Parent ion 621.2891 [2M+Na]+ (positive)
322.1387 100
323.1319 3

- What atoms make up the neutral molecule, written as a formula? C14H17N7O
- Assigned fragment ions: 322.1387 C14H17N7NaO+
- Instrument: Bruker timsTOF Pro 2
- CE: 20 eV
- CCS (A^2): 265.2
